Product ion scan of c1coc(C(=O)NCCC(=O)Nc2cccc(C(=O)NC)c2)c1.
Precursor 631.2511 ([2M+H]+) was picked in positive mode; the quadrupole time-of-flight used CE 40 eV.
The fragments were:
124.0371 60; 124.0418 87; 151.0860 22 <C8H11N2O+>; 166.0514 999 <C8H8NO3+>
